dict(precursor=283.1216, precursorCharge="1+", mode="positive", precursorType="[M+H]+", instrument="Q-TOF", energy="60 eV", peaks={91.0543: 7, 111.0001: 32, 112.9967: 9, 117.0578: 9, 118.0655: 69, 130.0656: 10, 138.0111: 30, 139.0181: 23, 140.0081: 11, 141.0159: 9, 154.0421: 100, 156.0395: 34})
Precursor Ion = C14H20ClN2O2+
Fragments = 154.0421 C8H9ClN+, 138.0111 C7H5ClN+, 130.0656 C9H8N+, 118.0655 C8H8N+, 111.0001 C6H4Cl+
Formula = C14H19ClN2O2
Groups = carboxylic acid, tertiary amine, aniline nitrogen, benzene ring, piperazine, aryl chloride
Smiles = CCC(C(=O)O)N1CCN(c2ccc(Cl)cc2)CC1
Name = 2-[4-(4-chlorophenyl)piperazin-1-yl]butanoic acid
